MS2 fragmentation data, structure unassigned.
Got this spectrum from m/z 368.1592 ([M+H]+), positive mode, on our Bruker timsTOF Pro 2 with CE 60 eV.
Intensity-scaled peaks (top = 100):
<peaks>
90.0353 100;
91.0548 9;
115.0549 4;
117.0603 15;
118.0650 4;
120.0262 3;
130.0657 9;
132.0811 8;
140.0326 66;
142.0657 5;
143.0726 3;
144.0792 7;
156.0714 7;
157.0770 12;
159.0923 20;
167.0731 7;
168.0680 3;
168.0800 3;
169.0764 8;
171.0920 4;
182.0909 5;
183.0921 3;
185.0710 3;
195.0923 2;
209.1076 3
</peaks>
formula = C18H20F3N3O2
smiles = Cc1ccccc1-n1nccc1C1OCCC1C(=O)N(C)CC(F)(F)F
